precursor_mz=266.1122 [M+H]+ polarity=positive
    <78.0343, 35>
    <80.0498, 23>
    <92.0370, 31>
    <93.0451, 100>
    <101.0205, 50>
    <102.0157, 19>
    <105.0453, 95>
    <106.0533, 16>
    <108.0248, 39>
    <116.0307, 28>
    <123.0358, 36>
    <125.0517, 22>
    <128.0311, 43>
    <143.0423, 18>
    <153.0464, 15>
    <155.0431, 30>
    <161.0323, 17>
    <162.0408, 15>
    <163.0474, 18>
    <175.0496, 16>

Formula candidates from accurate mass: C12H18ClF2NO (+1.6 ppm), C10H14F3N3O2 (+4.2 ppm), C10H17F2N3OS (-4.2 ppm), C15H17ClFN (+5.9 ppm), C9H16FN3O5 (-9.3 ppm); 15 CHNOPSFCl formulas within 10 ppm. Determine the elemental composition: C10H14F3N3O2. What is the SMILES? CCNC(=O)Cn1cc(CCO)c(C(F)(F)F)n1. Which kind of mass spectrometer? Bruker timsTOF Pro 2. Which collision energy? 60 eV.
